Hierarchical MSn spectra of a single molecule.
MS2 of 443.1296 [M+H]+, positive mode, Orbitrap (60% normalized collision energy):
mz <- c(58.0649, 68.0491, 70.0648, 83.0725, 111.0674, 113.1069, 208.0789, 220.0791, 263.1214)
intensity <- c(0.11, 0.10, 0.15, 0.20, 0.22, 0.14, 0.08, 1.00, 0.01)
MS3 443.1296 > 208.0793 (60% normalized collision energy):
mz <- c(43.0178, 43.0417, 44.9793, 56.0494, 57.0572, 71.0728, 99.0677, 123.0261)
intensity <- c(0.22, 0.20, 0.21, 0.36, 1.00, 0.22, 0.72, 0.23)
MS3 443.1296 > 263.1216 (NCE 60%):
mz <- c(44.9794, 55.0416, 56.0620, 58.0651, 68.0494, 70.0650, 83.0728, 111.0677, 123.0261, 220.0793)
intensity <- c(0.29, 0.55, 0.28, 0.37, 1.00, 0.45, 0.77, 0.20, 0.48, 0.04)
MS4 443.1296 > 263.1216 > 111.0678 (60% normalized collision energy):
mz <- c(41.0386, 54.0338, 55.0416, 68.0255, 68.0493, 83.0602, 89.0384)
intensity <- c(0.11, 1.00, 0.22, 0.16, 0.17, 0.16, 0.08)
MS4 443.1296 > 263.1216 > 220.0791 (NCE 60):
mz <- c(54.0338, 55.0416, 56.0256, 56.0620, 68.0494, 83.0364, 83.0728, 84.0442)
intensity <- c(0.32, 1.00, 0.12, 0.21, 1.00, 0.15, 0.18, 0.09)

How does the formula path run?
C22H24ClN4O2S+ -(C11H10ClN3O)-> C11H14NOS+
C22H24ClN4O2S+ -(C8H5ClN2O)-> C14H19N2OS+ -(C8H10NS)-> C6H9NO+
C22H24ClN4O2S+ -(C8H5ClN2O)-> C14H19N2OS+ -(C2H5N)-> C12H14NOS+
- Elemental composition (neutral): C22H23ClN4O2S
- Structure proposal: O=C(CSc1ccccc1)N1CCCN(Cc2nc(-c3ccc(Cl)cc3)no2)CC1
- Record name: 1-(4-{[3-(4-CHLOROPHENYL)-1,2,4-OXADIAZOL-5-YL]METHYL}-1,4-DIAZEPAN-1-YL)-2-(PHENYLSULFANYL)ETHAN-1-ONE
